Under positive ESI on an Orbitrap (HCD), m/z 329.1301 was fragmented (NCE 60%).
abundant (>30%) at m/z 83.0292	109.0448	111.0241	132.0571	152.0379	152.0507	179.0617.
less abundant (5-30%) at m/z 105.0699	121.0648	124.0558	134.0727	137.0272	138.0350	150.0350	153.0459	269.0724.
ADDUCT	[M+H]+
FORMULA	C18H17FN2O3
SMILES	COc1ccc(C2CN(c3nc4ccc(F)cc4o3)CCO2)cc1
